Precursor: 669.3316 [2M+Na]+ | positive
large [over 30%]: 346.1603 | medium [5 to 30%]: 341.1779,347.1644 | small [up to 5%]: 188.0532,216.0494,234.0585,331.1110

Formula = C15H24F3NO3
Instrument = Bruker timsTOF Pro 2
Collision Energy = 60 eV
Ccs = 246.3
